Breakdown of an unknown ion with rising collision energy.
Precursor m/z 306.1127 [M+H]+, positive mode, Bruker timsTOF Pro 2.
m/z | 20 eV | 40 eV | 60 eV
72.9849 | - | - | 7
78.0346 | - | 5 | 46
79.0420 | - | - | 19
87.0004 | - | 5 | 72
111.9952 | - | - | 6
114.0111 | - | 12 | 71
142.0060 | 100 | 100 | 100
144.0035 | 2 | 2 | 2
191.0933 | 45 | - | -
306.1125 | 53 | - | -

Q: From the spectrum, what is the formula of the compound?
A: C14H16ClN5O
Q: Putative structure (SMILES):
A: Cn1cc(Cl)cc1C(=O)N1CCN(c2cccnn2)CC1
